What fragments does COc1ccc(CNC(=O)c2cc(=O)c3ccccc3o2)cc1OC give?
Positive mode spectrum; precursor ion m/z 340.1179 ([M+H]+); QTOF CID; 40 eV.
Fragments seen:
Intense (over 30%) at m/z 151.076.
Moderate (5 to 30%) at m/z 107.049, 147.045.
Faint (up to 5%) at m/z 91.054, 108.057, 135.045, 136.052, 166.087.
Collision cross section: 188.4
